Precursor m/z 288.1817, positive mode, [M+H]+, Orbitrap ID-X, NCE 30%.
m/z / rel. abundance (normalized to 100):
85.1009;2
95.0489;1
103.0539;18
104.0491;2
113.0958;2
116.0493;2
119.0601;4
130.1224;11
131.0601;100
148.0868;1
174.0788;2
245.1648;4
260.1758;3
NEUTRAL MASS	287.1746
PRECURSOR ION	C15H22N5O+
FRAGMENTS	130.1224 C7H16NO+
FORMULA	C15H21N5O
RDBE	8
GROUPS	amide, benzene ring
SMILES	CCCC(C)CC(=O)NCc1ccc(-c2nn[nH]n2)cc1
